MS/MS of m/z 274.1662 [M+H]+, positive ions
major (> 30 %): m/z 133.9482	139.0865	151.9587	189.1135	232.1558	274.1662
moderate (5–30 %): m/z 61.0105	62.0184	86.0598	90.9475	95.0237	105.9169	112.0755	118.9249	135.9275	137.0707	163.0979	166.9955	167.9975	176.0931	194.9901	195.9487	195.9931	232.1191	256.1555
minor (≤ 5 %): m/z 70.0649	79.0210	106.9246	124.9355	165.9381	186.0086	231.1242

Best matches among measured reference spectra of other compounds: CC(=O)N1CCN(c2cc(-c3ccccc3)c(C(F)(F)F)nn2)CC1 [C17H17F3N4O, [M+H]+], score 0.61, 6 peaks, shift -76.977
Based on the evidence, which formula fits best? C14H19N5O
PRECURSOR_FORMULA: C14H20N5O+
Give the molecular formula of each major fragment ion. 256.1555 C14H18N5+; 232.1558 C12H18N5+; 232.1191 C11H14N5O+; 231.1242 C12H15N4O+; 189.1135 C10H13N4+; 163.0979 C8H11N4+; 112.0755 C6H10NO+; 86.0598 C4H8NO+
Which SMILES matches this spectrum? CC(=O)N1CCN(c2ncnc3[nH]c(C)c(C)c23)CC1
Instrument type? Orbitrap ID-X
Energy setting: 30% (normalized)
